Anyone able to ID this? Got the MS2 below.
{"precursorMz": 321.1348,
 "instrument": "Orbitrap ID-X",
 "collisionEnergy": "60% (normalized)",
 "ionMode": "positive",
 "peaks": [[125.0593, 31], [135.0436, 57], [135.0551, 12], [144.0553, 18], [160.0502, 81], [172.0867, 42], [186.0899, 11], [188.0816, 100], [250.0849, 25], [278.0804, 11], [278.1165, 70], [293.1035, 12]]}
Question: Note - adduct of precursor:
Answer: [M+H]+
Question: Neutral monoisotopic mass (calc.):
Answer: 320.1273
Question: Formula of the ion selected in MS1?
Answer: C18H17N4O2+
Question: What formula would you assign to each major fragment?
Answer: 293.1035 C16H13N4O2+, 278.0804 C15H10N4O2+, 186.0899 C10H10N4+, 135.0551 C7H7N2O+
Question: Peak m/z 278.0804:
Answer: C15H10N4O2+
Question: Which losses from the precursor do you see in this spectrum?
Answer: C2H4 (ethylene) to 293.1035
Question: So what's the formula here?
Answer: C18H16N4O2
Question: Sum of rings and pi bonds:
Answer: 13
Question: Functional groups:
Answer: methoxy; benzene ring; imidazole
Question: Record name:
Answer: 1-ETHYL-6-[5-(3-METHOXYPHENYL)-1,2,4-OXADIAZOL-3-YL]-1H-1,3-BENZODIAZOLE
Question: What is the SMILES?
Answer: CCn1cnc2ccc(-c3noc(-c4cccc(OC)c4)n3)cc21
